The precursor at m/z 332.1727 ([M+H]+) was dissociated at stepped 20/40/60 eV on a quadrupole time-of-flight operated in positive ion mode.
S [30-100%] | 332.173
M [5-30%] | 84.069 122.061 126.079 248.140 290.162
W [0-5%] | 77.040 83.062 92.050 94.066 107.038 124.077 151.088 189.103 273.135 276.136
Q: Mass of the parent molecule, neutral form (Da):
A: 331.1644
Q: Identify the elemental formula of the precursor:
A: C16H22N5O3+
Q: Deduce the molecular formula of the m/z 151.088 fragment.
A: C8H11N2O+
Q: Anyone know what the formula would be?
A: C16H21N5O3
Q: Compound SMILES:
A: COc1cccc(CN2CCC(NC(C)=O)(c3nc(C)no3)C2)n1
